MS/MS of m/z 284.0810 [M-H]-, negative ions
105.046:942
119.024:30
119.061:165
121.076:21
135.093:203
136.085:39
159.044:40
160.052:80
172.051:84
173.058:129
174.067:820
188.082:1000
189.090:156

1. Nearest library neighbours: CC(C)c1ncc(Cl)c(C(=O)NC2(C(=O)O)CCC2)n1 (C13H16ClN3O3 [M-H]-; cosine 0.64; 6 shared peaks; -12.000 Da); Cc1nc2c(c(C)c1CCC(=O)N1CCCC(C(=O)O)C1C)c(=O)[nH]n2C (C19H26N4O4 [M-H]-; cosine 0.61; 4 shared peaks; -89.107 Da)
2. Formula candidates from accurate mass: C9H19NO7S (+0.2 ppm), C12H16ClN3O3 (+0.9 ppm), C11H16N3O4P (+1.5 ppm), C10H15N5O3S (-4.5 ppm); 29 CHNOPSFCl formulas within 10 ppm
3. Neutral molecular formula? C12H16ClN3O3
4. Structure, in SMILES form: CC(C)c1ncc(Cl)c(C(=O)NC(C)(C)C(=O)O)n1
5. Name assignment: 2-{[5-chloro-2-(propan-2-yl)pyrimidin-4-yl]formamido}-2-methylpropanoic acid
6. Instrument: Bruker timsTOF Pro 2
7. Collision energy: 60 eV
8. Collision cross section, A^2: 236.2
